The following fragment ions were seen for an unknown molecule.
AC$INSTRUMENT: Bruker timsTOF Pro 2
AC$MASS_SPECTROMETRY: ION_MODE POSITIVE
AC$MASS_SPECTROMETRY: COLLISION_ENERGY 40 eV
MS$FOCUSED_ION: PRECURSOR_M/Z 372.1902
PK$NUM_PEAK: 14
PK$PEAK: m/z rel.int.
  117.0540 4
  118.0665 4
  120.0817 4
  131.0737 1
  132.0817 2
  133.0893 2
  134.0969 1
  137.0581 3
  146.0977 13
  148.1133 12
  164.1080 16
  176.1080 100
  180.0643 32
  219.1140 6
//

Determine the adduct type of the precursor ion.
[M+H]+
Which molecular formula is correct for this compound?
C18H24F3N3O2
Report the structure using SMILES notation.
O=C(NCc1ccccc1N1CCOCC1)N1CCCC(C(F)(F)F)C1
Name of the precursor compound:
N-{[2-(morpholin-4-yl)phenyl]methyl}-3-(trifluoromethyl)piperidine-1-carboxamide
